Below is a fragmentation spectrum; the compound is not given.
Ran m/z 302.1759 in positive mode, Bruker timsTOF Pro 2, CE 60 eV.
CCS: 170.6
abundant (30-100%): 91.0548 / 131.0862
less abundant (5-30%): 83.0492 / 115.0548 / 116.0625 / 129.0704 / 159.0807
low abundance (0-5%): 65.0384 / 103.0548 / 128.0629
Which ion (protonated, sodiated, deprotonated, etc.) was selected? [M+H]+
Neutral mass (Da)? 301.1678
Product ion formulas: 131.0862 C10H11+; 116.0625 C9H8+; 91.0548 C7H7+
Assign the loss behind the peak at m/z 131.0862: C8H13NO3
Proposed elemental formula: C18H23NO3
How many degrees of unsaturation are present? 8
Molecular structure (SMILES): O=C(c1cccc2c1CCCC2)N1CCOC2(CCOC2)C1
